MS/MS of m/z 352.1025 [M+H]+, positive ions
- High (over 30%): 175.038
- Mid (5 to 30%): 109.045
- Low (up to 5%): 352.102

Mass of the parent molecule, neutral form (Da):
351.0943
Possible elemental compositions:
C15H12F3N5O2 (+2.6 ppm), C8H20F2N5O4PS (+3.0 ppm), C12H13N7O6 (+7.1 ppm), C10H10F5N9 (-7.7 ppm), C15H18ClN5OS (+9.0 ppm); 93 CHNOPSFCl formulas within 10 ppm
What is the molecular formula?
C15H12F3N5O2
What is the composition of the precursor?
C15H13F3N5O2+
Exercise: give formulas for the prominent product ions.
175.038 C8H6F3O+
Substructure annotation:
amide; benzene ring; pyridine; trifluoromethyl
Proposed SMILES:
Cn1nnc2c(C(=O)NCc3ccc(OC(F)(F)F)cc3)ccnc21
MS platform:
Bruker timsTOF Pro 2
Which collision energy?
20/40/60 eV combined
Collision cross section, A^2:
182.1
